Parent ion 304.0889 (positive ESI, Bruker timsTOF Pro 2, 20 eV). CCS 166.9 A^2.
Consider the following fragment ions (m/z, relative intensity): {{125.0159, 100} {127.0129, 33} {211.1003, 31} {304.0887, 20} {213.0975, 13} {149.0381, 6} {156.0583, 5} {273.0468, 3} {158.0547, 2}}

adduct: [M+H]+
formula: C12H18ClN3O2S
smiles: c1cc(CN(C)S(=O)(=O)N2CCC(N)C2)ccc1Cl
